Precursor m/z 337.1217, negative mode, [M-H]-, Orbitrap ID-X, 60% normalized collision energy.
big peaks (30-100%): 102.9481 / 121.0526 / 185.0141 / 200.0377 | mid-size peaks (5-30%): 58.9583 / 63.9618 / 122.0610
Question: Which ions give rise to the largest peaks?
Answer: 200.0377 C8H10NO3S-, 185.0141 C7H7NO3S-, 122.0610 C7H8NO-, 121.0526 C7H7NO-, 63.9618 O2S-
Question: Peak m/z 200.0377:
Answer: C8H10NO3S-
Question: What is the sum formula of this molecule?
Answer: C16H22N2O4S
Question: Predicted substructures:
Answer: alcohol, methoxy, sulfonamide, benzene ring
Question: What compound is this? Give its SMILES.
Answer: COc1ccc(S(=O)(=O)NCCC(O)c2cccn2C)c(C)c1
